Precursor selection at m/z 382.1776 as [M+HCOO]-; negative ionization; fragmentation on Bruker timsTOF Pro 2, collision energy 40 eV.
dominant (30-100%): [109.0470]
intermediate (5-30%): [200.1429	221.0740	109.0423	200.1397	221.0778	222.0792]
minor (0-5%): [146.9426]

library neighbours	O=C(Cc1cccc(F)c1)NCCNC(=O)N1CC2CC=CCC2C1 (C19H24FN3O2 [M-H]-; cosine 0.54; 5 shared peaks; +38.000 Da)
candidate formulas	C20H23N3O2 (+1.1 ppm), C12H24F5N3O2 (+1.6 ppm), C17H24FN3O3 (-2.3 ppm), C14H28ClN3O4 (+7.6 ppm), C16H29ClFNO3 (-7.7 ppm); 30 CHNOPSFCl formulas within 10 ppm
formula	C17H24FN3O3
groups	amide; methoxy; urea; benzene ring; piperidine; aryl fluoride
smiles	COC1CCCN(C(=O)NCCNC(=O)Cc2ccc(F)cc2)C1
